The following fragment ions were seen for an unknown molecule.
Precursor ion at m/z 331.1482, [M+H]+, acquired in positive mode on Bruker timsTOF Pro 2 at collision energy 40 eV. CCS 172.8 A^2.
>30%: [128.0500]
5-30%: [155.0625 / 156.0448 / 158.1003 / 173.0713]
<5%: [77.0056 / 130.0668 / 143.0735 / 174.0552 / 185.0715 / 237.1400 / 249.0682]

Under [M+H]+, neutral M equals 331.1482 - 1.0073 = 330.1409 Da.
Within 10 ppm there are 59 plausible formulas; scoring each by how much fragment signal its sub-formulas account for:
C16H16F2N6 +1.4 ppm, 88%
C9H24FN6O2PS +1.9 ppm, 100%
C13H17F3N6O -2.0 ppm, 79%
C18H22N2O2S +2.2 ppm, 100%
C8H20F2N8O2S +3.4 ppm, 85%
Tie-break: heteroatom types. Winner C18H22N2O2S (+2.2 ppm, RDBE 9); runner-up C9H24FN6O2PS needs more element kinds.
Annotated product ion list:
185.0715 C11H9N2O+, loss of C7H14OS
173.0713 C10H9N2O+, loss of C8H14OS
158.1003 C8H16NS+, loss of C10H7NO2
156.0448 C10H6NO+, loss of C8H17NOS
130.0668 C6H12NS+, loss of C12H11NO2
128.0500 C9H6N+, loss of C9H17NO2S
77.0056 C2H5OS+, loss of C16H18N2O
Bond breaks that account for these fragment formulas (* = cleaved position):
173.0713 *N(*)C(=O)c1ccc2ccccc2n1
156.0448 *C(=O)c1ccc2ccccc2n1
128.0500 *c1ccc2ccccc2n1
77.0056 *CCS(*)=O
The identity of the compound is CCC1(CC)CN(C(=O)c2ccc3ccccc3n2)CCS1=O, formula C18H22N2O2S.
